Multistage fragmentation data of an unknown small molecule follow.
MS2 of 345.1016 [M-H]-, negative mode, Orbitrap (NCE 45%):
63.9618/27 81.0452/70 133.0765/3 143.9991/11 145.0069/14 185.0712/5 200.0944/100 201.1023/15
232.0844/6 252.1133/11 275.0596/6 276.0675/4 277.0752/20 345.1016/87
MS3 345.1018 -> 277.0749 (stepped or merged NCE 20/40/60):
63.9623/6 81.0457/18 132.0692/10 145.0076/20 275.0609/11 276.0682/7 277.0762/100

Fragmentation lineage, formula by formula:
C16H17N4O3S- -(C4H4O)-> C12H13N4O2S-
1. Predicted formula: C16H18N4O3S
2. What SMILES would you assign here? C1CN(C(=O)C2CC2)c2cc(NS(=O)(=O)c3cnn(C)c3)ccc21
